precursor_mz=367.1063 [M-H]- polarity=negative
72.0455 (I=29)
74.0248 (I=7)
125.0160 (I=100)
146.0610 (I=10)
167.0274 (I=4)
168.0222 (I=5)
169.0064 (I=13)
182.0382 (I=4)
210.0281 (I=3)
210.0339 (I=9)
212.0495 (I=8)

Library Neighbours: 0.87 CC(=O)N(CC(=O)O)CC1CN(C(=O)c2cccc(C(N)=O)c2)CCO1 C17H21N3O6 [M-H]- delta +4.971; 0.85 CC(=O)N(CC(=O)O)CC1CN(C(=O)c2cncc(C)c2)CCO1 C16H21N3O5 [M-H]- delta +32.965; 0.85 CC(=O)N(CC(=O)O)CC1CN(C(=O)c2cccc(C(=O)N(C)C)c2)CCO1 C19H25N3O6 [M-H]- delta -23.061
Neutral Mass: 368.1139
Candidate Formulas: C17H21ClN2O5 (-0.9 ppm), C15H25FO5S2 (+2.3 ppm), C16H24ClF2O3P (+4.4 ppm), C19H17FN4OS (+7.8 ppm), C18H19F3N2OS (-9.4 ppm); 120 CHNOPSFCl formulas within 10 ppm
Formula: C17H21ClN2O5
Precursor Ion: C17H20ClN2O5-
Fragments: 146.0610 C9H8NO-, 125.0160 C7H6Cl-, 72.0455 C3H6NO-
Diagnostic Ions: 74.0248 = glycinate
Groups: carboxylic acid; amide; benzene ring; morpholine; aryl chloride
Smiles: CC(=O)N(CC(=O)O)CC1CN(C(=O)c2ccc(Cl)c(C)c2)CCO1
Instrument: Bruker timsTOF Pro 2
Collision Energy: 60 eV
Ccs: 181.5
